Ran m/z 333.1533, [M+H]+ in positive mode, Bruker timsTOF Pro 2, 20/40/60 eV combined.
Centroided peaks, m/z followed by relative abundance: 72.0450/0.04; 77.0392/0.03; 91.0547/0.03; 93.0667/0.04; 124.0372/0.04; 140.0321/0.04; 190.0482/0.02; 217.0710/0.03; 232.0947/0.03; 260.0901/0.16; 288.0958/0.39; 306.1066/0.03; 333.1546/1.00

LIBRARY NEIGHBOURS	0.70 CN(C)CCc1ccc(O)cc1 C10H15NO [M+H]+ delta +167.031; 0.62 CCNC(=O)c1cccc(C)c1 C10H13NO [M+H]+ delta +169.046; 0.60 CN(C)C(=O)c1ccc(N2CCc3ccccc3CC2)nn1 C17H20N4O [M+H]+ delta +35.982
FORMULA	C14H19F3N4O2
NEUTRAL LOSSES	C2H7N (dimethylamine or ethylamine) to 288.0958
SMILES	CN(C)C(=O)c1ccc(N2CC(C(F)(F)F)OC(C)(C)C2)nn1
